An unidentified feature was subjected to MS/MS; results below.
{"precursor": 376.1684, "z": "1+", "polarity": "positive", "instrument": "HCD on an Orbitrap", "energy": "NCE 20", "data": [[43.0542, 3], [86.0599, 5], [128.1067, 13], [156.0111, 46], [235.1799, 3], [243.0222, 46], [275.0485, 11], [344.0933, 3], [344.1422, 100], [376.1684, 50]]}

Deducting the [M+H]+ adduct from the precursor gives 376.1684 - 1.0073 = 375.1611 Da.
5 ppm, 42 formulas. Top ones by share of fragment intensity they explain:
C19H25N3O3S -1.4 ppm, 99%
C10H27FN7O3PS -1.7 ppm, 79%
C11H27ClFN7O2S -2.2 ppm, 79%
C19H25N3O3S accounts for the largest share of fragment intensity and is selected (-1.4 ppm, RDBE 9).
Can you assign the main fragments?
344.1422 C18H22N3O2S+, loss of methanol (CH4O)
275.0485 C13H11N2O3S+, loss of C6H15N
243.0222 C12H7N2O2S+, loss of C7H19NO
156.0111 C6H6NO2S+, loss of C13H20N2O
128.1067 C7H14NO+, loss of C12H12N2O2S
86.0599 C4H8NO+, loss of C15H18N2O2S
Fragment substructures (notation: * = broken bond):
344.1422 *Cc1ncsc1C(=O)Nc1ccc(C(=O)N(CCC)CCC)cc1
275.0485 *C(=O)c1ccc(NC(=O)c2scnc2COC)cc1
243.0222 *Cc1ncsc1C(=O)Nc1ccc(C(*)=O)cc1
156.0111 *C(=O)c1scnc1COC
Taken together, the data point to CCCN(CCC)C(=O)c1ccc(NC(=O)c2scnc2COC)cc1 (C19H25N3O3S).
